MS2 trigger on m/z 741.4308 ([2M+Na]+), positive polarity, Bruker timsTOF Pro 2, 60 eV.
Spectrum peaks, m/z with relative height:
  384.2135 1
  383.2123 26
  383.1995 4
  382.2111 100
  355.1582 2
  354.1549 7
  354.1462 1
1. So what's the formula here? C20H29N3O3
2. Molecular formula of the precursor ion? C40H58N6NaO6+
